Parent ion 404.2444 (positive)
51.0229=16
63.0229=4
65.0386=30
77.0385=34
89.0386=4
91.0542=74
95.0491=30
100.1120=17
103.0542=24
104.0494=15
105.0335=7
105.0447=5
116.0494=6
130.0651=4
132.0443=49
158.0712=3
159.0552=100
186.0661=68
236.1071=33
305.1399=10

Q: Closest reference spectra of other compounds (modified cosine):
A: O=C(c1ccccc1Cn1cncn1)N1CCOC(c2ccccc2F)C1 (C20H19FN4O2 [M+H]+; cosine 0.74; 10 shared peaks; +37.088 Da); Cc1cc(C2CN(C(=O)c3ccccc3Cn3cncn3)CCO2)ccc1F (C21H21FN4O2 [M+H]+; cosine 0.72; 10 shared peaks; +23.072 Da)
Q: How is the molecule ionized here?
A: [M+H]+
Q: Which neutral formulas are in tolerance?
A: C24H29N5O (-0.2 ppm), C16H33N7O3S (+1.4 ppm), C21H38FNOS2 (-1.9 ppm), C13H31F2N7O5 (+4.1 ppm); 24 CHNOPSFCl formulas within 5 ppm
Q: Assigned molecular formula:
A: C24H29N5O
Q: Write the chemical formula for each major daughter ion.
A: 186.0661 C10H8N3O+, 159.0552 C9H7N2O+, 91.0542 C7H7+
Q: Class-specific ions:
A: 91.0542 = benzyl/tropylium; 77.0385 = phenyl
Q: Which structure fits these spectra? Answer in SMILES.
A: CC1CCN(C(CNC(=O)c2ccccc2Cn2cncn2)c2ccccc2)CC1
Q: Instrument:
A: Orbitrap ID-X, MSn scans merged into one pseudo-MS2
Q: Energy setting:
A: merged NCE 20/30/40/60
